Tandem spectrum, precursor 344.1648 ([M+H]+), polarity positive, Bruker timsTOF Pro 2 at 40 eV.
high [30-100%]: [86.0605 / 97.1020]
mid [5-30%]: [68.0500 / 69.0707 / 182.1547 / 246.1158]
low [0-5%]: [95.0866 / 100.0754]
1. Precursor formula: C15H26N3O4S+
2. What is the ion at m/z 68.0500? C4H6N+
3. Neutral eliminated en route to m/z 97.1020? C8H13N3O4S
4. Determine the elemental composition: C15H25N3O4S
5. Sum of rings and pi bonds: 5
6. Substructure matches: alcohol, sulfonamide, pyrrolidine
7. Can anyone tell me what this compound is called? (3S,5R)-1-cyclohexylmethanesulfonyl-5-(3-ethyl-1,2,4-oxadiazol-5-yl)pyrrolidin-3-ol
8. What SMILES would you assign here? C1C(O)CN(S(=O)(=O)CC2CCCCC2)C1c1nc(CC)no1
